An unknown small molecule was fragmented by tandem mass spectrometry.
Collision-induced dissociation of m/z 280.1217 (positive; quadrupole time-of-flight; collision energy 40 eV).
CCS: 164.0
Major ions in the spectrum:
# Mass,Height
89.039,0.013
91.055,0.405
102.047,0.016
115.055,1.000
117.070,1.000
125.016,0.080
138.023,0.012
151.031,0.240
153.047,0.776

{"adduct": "[M+H]+", "formula": "C14H18ClN3O", "smiles": "CCc1cccc(Cl)c1CNc1nnc(C(C)C)o1"}
